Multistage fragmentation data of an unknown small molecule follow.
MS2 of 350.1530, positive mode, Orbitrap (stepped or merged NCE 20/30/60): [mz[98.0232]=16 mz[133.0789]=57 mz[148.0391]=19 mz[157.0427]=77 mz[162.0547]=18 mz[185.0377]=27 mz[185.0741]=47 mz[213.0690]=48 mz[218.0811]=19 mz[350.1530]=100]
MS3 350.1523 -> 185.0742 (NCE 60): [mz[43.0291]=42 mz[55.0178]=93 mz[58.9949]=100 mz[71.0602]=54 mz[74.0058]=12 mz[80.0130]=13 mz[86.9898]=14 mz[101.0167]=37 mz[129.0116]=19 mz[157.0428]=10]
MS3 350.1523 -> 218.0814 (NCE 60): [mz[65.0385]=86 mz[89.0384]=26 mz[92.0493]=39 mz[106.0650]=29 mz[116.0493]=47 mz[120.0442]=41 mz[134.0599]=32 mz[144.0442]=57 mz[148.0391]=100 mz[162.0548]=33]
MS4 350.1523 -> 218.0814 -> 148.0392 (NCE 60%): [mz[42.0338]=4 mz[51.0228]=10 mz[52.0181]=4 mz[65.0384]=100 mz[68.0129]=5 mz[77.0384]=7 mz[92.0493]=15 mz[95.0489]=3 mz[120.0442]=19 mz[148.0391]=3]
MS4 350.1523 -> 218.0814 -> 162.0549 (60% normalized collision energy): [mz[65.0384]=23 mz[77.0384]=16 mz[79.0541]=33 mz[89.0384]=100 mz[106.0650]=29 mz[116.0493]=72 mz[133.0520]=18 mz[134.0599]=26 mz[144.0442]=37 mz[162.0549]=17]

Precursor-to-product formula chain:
C17H24N3O3S+ -(C9H11NO2)-> C8H13N2OS+
C17H24N3O3S+ -(C5H12N2S)-> C12H12NO3+ -(C4H6O)-> C8H6NO2+
C17H24N3O3S+ -(C5H12N2S)-> C12H12NO3+ -(C3H4O)-> C9H8NO2+
Ion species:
[M+H]+
Formula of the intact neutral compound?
C17H23N3O3S
Give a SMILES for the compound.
CCN=C1SC(C(=O)Nc2cccc(OCC)c2)CC(=O)N1CC
